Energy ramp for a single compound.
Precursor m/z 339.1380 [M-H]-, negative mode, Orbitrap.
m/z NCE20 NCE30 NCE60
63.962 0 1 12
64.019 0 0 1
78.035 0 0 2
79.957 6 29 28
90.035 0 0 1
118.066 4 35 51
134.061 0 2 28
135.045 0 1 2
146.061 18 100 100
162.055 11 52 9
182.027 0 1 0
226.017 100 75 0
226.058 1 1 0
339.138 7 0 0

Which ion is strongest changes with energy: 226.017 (C9H8NO4S-) at the low end, 146.061 (C9H8NO-) at the high end.
- Assign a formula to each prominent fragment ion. 226.017 C9H8NO4S-; 162.055 C9H8NO2-; 146.061 C9H8NO-; 134.061 C8H8NO-; 118.066 C8H8N-; 79.957 O3S-; 63.962 O2S-
- MolecularFormula: C16H24N2O4S
- Give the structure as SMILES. CN(C1CCCCC1)S(=O)(=O)Nc1cccc(CCC(=O)O)c1
